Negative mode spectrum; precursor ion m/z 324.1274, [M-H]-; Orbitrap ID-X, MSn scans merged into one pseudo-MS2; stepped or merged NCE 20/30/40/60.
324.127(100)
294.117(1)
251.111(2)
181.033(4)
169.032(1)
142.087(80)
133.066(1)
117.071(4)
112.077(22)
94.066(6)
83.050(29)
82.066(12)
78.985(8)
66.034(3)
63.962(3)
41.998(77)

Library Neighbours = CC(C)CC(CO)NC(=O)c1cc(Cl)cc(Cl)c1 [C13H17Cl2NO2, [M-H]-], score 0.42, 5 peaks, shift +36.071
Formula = C16H23NO4S
Fragments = 142.087 C7H12NO2-; 112.077 C6H10NO-; 83.050 C5H7O-; 82.066 C5H8N-; 41.998 CNO-
Groups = amide, sulfone, benzene ring
Smiles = Cc1ccc(CNC(=O)C2(C(C)C)COC2)cc1S(C)(=O)=O
Name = N-[(3-methanesulfonyl-4-methylphenyl)methyl]-3-(propan-2-yl)oxetane-3-carboxamide
